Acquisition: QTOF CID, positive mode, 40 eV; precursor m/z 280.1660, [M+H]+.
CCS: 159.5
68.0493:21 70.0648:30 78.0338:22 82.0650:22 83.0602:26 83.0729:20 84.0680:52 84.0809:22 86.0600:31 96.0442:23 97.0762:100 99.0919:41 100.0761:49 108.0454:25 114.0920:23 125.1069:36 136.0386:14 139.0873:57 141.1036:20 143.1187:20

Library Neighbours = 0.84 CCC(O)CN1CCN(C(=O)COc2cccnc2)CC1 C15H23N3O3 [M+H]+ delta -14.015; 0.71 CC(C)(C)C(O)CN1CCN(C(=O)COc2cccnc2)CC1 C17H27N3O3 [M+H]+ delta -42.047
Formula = C14H21N3O3
Smiles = CC(O)CN1CCN(C(=O)COc2cccnc2)CC1
